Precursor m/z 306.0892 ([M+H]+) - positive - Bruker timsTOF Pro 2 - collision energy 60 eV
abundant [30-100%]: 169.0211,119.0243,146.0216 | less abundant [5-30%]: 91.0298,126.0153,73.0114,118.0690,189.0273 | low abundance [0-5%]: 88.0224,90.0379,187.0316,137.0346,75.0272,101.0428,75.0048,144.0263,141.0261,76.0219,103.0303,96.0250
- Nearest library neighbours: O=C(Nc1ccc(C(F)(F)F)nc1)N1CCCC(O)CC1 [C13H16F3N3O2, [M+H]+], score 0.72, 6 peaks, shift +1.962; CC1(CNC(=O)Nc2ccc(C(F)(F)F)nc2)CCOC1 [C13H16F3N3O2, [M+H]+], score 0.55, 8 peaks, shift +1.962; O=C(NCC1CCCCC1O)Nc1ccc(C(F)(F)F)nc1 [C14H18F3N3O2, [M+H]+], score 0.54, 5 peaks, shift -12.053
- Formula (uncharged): C12H14F3N3OS
- Calculated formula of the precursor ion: C12H15F3N3OS+
- Peak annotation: 189.0273 C7H4F3N2O+, 169.0211 C7H3F2N2O+, 146.0216 C6H3F3N+, 126.0153 C6H2F2N+, 119.0243 C6H3N2O+, 118.0690 C5H12NS+, 88.0224 C3H6NS+, 73.0114 C3H5S+
- Identify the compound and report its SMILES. O=C(Nc1cccc(C(F)(F)F)n1)N1CCCSCC1
